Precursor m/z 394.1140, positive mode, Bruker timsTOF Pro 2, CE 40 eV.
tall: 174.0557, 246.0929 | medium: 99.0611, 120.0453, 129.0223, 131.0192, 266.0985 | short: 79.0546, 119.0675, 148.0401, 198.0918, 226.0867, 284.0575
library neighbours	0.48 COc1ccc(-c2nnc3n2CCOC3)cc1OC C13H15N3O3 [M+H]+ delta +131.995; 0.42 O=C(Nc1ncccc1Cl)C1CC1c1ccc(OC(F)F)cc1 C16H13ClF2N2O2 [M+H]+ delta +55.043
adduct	[M+H]+
candidate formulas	C19H18ClF2N3O2 (+3.0 ppm), C14H23F4NO3S2 (+3.0 ppm), C19H24ClN3S2 (-8.4 ppm); 147 CHNOPSFCl formulas within 10 ppm
formula	C19H18ClF2N3O2
fragments	266.0985 C14H14F2NO2+; 246.0929 C14H13FNO2+; 198.0918 C13H12NO+; 174.0557 C10H8NO2+; 99.0611 C6H8F+
smiles	O=C(Nc1ccc(Cl)cn1)c1ccccc1NC(=O)C1CCC(F)(F)CC1
